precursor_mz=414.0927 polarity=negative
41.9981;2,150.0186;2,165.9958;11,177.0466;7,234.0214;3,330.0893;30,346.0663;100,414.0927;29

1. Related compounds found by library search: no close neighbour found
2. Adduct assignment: [M-H]-
3. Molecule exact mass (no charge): 415.1009
4. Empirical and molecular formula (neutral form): C22H22ClNO3S
5. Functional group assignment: amide, alcohol, benzene ring, furan, thiophene, aryl chloride
6. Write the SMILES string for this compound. N(CC(O)(c1ccsc1)c1ccco1)C(=O)C1(c2ccc(Cl)cc2)CCCC1
7. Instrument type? Orbitrap ID-X
8. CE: 20% (normalized)
